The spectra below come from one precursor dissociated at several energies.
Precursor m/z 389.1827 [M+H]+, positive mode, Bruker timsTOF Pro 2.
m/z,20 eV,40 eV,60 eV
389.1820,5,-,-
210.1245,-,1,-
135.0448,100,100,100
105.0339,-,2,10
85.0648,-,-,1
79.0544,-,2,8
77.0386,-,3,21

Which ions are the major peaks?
135.0448 C8H7O2+; 105.0339 C7H5O+; 77.0386 C6H5+
Identify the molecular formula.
C19H24N4O5
Proposed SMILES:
CCn1c(C2OCCC2C)nn(CC(=O)NCc2ccc3c(c2)OCO3)c1=O
